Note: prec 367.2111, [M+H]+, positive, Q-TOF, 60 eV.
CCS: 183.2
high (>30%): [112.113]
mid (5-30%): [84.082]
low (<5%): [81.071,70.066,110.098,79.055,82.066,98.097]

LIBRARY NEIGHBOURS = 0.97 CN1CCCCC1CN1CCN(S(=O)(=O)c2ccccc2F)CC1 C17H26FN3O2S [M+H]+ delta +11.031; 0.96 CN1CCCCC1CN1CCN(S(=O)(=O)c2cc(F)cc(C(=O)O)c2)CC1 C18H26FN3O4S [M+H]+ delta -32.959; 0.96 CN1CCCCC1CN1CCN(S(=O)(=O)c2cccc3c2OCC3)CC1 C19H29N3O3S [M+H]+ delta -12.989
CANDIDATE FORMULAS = C18H32F2O3S (-0.5 ppm), C19H25F3N4 (+1.9 ppm), C21H26N4O2 (-4.8 ppm), C24H30OS (+5.7 ppm), C17H27FN6S (+9.9 ppm); 44 CHNOPSFCl formulas within 10 ppm
FORMULA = C19H25F3N4
PRECURSOR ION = C19H26F3N4+
FRAGMENTS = 112.113 C7H14N+; 84.082 C5H10N+; 81.071 C6H9+
GROUPS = tertiary amine; aniline nitrogen; nitrile; benzene ring; piperidine; piperazine; trifluoromethyl
SMILES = CN1CCCCC1CN1CCN(c2ccc(C(F)(F)F)cc2C#N)CC1
